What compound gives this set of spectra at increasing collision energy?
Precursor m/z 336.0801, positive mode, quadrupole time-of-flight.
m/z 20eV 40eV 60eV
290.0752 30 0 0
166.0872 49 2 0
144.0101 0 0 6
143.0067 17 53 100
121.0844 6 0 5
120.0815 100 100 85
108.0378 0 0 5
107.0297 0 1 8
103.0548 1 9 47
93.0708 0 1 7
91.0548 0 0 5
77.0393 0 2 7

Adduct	[M+H]+
Fragments	290.0752 C16H14ClFNO+; 143.0067 C7H5ClF+; 103.0548 C8H7+
Formula	C17H15ClFNO3
Smiles	O=C(Cc1c(F)cccc1Cl)NC(Cc1ccccc1)C(=O)O
